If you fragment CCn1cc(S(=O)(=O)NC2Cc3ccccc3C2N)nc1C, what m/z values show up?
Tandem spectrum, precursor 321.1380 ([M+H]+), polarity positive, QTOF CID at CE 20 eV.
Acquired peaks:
- major (above 30% of base peak): 304.112, 131.074, 159.059
- moderate (5-30%): 175.054, 306.110, 240.150, 157.044, 111.092
